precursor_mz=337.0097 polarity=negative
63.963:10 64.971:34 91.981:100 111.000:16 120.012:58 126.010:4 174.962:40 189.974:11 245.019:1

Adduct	[M-H]-
Neutral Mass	338.0162
Candidate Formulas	C14H8F2N2O4S (-0.9 ppm), C11H15ClN2O4S2 (+2.4 ppm), C17H7FN2O3S (+2.5 ppm), C15H11ClO7 (-7.0 ppm); 132 CHNOPSFCl formulas within 10 ppm
Formula	C11H15ClN2O4S2
Smiles	O=S(=O)(NCCN1CCCS1(=O)=O)c1cccc(Cl)c1
Instrument	Bruker timsTOF Pro 2
Collision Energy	60 eV
Ccs	170.8
